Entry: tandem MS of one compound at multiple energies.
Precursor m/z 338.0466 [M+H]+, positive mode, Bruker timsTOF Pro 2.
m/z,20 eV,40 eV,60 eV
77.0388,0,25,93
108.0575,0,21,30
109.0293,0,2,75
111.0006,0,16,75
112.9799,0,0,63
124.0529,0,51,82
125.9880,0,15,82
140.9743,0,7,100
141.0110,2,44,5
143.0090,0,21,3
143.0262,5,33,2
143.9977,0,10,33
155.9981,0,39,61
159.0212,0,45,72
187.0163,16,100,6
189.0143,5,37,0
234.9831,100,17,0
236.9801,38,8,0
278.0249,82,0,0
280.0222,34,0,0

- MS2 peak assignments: 278.0249 C10H13ClNO4S+, 234.9831 C8H8ClO4S+, 159.0212 C7H8ClO2+, 143.0262 C7H8ClO+, 141.0110 C7H6ClO+, 111.0006 C6H4Cl+, 77.0388 C6H5+
- Which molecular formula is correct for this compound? C12H16ClNO6S
- Assigned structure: COc1cc(OC)c(S(=O)(=O)N(C)CCC(=O)O)cc1Cl
